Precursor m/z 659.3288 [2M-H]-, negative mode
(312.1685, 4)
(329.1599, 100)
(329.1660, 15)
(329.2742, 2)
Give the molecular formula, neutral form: C17H22N4O3. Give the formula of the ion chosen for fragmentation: C34H43N8O6-. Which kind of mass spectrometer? Bruker timsTOF Pro 2. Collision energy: 40 eV. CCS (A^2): 256.2.
